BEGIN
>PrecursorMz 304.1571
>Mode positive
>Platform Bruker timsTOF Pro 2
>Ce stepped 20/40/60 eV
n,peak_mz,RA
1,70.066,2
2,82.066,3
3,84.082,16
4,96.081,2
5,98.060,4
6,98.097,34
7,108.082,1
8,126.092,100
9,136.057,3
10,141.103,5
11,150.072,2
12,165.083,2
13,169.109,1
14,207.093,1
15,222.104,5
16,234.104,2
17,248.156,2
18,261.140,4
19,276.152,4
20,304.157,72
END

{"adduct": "[M+H]+", "formula": "C15H18FN5O", "smiles": "Cc1cc(-c2nnn(CC(=O)N(C)CC3CC3)n2)ccc1F"}
